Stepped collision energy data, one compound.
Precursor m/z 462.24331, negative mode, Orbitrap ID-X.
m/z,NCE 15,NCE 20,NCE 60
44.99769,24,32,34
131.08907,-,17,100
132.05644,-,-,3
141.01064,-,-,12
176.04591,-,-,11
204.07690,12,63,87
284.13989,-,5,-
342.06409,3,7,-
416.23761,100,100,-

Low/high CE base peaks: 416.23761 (C22H34N3O3Si-) / 131.08907 (C6H15OSi-).
{"adduct": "[M+HCOO]-", "fragments": "416.23761 C22H34N3O3Si-; 204.07690 C10H10N3O2-; 176.04591 C8H6N3O2-; 131.08907 C6H15OSi-; 44.99769 CHO2-", "formula": "C22H35N3O3Si", "smiles": "CCOC(=O)c1ccc2c(c1)nc(N)n2C1CCC(O[Si](C)(C)C(C)(C)C)CC1"}
